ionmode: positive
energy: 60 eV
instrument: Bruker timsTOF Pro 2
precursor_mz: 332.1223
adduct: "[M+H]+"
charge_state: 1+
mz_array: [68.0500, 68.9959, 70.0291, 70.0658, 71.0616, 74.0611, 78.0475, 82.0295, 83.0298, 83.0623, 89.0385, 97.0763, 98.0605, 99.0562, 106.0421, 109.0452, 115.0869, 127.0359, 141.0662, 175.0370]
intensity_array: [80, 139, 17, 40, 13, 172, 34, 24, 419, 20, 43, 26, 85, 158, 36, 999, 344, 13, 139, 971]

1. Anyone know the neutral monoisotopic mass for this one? 331.1144
2. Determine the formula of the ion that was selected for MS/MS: C14H17F3N3O3+
3. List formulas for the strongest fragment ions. 175.0370 C8H6F3O+; 141.0662 C6H9N2O2+; 115.0869 C5H11N2O+; 99.0562 C4H7N2O+; 74.0611 C3H8NO+
4. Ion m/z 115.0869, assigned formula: C5H11N2O+
5. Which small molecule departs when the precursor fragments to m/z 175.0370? C6H11N3O2
6. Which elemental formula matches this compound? C14H16F3N3O3
7. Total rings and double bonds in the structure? 7
8. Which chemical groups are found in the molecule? amide; urea; benzene ring; trifluoromethyl
9. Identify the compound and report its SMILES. N(Cc1cccc(OC(F)(F)F)c1)C(=O)N1CC(NC(C)=O)C1
